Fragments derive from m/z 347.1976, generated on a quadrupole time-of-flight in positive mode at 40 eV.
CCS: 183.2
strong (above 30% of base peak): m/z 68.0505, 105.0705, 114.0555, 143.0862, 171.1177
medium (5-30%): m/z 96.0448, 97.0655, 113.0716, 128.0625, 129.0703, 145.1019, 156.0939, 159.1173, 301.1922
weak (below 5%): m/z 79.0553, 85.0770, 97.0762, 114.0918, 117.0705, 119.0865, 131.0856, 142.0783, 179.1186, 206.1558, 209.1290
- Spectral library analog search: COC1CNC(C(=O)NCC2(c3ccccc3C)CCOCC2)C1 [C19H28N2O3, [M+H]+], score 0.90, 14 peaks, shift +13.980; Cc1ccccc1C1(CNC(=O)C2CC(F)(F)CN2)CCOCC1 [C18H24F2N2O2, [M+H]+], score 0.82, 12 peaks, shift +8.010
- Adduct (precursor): [M+H]+
- What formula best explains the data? C19H26N2O4
- Putative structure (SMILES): Cc1ccccc1C1(CNC(=O)C2CCC(C(=O)O)N2)CCOCC1
